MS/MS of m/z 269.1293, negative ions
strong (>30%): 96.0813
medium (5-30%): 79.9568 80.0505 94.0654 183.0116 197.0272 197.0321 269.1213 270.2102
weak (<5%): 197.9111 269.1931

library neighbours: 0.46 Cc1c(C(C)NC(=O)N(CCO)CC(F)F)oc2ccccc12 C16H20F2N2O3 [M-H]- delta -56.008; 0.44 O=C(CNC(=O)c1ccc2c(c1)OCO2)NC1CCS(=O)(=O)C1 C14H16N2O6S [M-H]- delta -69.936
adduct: [M-H]-
neutral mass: 270.1368
formula: C16H18N2O2
smiles: CCC(C#N)(CC)C(=O)NCc1cccc2occc12
instrument: Bruker timsTOF Pro 2
collision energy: stepped 20/40/60 eV
ccs: 185.1
